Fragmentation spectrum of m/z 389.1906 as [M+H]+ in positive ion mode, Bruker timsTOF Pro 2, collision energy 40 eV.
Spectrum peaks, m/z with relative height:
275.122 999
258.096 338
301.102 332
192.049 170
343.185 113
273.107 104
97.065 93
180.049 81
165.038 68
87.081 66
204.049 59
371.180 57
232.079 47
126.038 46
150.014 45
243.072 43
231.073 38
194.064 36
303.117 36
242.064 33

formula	C21H28N2O3S
smiles	CCCC(C)(O)C(=O)N1CCC(c2nc(-c3ccccc3OC)cs2)CC1
